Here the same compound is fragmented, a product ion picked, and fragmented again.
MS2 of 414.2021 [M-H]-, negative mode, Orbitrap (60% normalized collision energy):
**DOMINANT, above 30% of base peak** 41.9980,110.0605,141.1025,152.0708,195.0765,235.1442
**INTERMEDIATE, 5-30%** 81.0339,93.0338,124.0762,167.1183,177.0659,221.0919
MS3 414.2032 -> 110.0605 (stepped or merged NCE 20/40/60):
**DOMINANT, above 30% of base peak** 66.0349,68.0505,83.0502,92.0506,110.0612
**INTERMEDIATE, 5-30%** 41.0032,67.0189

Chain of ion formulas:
C22H28N3O5- -(C16H20N2O4)-> C6H8NO-
formula	C22H29N3O5
smiles	COC(=O)c1c(C)[nH]c(C(=O)N2CCC(CC(=O)NCc3ccc(C)o3)CC2)c1C
